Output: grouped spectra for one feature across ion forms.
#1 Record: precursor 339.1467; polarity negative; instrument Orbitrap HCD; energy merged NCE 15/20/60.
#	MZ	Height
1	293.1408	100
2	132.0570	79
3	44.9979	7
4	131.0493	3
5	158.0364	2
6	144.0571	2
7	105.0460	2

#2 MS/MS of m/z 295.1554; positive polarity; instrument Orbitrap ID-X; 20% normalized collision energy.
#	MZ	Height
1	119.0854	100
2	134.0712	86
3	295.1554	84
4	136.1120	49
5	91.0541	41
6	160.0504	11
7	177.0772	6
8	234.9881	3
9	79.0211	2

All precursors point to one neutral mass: 294.1485 from 339.1467 as [M+HCOO]-; 294.1481 from 295.1554 as [M+H]+.
Proposed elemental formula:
C17H18N4O
Assign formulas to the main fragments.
from the [M+H]+ precursor, 160.0504 C8H6N3O+; 136.1120 C9H14N+; 134.0712 C7H8N3+; 119.0854 C9H11+; 91.0541 C7H7+
What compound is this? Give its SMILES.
CC(CNC(=O)Nc1ccc2[nH]ncc2c1)c1ccccc1
